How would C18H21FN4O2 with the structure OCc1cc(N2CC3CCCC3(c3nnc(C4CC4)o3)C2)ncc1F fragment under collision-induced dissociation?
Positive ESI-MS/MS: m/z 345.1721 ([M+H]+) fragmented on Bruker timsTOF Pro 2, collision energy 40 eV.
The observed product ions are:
[81.070, 16]
[93.070, 9]
[137.071, 11]
[143.062, 14]
[155.062, 67]
[169.077, 40]
[191.118, 100]
[217.114, 26]
[233.109, 14]
[235.125, 52]
[260.120, 28]
[345.173, 51]
CCS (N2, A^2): 183.4
